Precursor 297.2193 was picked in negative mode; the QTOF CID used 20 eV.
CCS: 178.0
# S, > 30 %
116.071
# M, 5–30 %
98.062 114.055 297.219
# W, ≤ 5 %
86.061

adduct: [M-H]-
neutral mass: 298.2256
formula: C16H30N2O3
smiles: CC(C)C1CCCC(NC(=O)N2CC(O)CC2CO)CC1
